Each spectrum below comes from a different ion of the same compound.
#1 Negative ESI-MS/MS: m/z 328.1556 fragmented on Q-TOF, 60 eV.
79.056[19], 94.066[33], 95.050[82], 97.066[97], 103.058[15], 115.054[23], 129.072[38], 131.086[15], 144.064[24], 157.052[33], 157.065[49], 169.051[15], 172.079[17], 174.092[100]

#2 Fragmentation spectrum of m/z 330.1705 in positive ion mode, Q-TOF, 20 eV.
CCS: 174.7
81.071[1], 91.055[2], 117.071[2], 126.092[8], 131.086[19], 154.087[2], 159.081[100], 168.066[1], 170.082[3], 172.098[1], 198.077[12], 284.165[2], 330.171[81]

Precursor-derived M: 329.1629 from 328.1556 as [M-H]-; 329.1632 from 330.1705 as [M+H]+.
Formula	C19H23NO4
Fragments	from the [M-H]- precursor, 174.092 C11H12NO-; 157.065 C11H9O-; 129.072 C10H9-; 97.066 C6H9O-; 95.050 C6H7O-
Smiles	O=C(N1CC2COCCC2(C(=O)O)C1)C1(Cc2ccccc2)CC1
